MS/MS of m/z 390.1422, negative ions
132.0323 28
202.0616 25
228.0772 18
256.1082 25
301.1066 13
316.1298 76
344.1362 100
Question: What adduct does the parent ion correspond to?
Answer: [M+HCOO]-
Question: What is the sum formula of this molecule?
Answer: C16H19N5O4
Question: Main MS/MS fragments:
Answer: 344.1362 C16H18N5O4-
Question: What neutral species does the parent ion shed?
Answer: CH2O2 (formic acid from the adduct) to 344.1362
Question: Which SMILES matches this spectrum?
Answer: COc1ccc(C(=O)NC2CCC(C(=O)O)CC2)cc1-n1cnnn1
Question: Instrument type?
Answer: Orbitrap ID-X
Question: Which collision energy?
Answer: merged NCE 15/20/60
